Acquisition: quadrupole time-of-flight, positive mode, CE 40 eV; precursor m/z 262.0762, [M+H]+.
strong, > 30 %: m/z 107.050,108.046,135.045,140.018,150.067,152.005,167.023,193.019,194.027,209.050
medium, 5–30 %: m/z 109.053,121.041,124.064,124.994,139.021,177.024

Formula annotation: C11H11N5OS
Proposed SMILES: COc1ccc(-n2cnnc2SCCC#N)cn1
What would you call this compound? 3-{[4-(6-methoxypyridin-3-yl)-4H-1,2,4-triazol-3-yl]sulfanyl}propanenitrile
